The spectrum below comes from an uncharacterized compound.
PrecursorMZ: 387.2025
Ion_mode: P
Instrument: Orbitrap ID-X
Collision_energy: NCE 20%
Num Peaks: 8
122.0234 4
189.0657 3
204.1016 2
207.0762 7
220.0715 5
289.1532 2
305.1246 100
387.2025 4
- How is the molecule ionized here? [M+H]+
- Predicted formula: C20H26N4O4
- Which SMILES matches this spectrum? C1CCCCC1Oc1cc(C(=O)N2CC(O)CC2c2nnc(CC)o2)ccn1
